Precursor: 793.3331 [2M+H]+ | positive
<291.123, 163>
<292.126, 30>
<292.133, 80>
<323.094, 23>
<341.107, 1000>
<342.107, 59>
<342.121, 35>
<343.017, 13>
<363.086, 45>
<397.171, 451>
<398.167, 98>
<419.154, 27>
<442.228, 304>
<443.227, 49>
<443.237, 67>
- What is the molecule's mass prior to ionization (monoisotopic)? 396.1620
- State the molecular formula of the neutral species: C21H24N4O2S
- Identify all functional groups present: amide; benzene ring; pyridine; pyrazole
- Structure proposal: Cc1c(C(=O)Nc2cccc(CS(=O)C(C)(C)C)c2)cnn1-c1ccccn1
- MS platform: Bruker timsTOF Pro 2
- Which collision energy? stepped 20/40/60 eV
- CCS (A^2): 285.6
